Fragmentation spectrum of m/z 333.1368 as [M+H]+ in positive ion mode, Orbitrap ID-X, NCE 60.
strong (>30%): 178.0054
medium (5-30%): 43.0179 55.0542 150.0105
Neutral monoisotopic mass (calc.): 332.1292. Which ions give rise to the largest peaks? 178.0054 C9H5ClNO+, 150.0105 C8H5ClN+, 55.0542 C4H7+. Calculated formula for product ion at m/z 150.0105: C8H5ClN+. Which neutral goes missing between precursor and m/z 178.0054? C9H17NO. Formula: C18H21ClN2O2. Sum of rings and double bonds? 9. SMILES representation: Cc1onc(-c2ccccc2Cl)c1C(=O)N1C(C)CCCC1C.
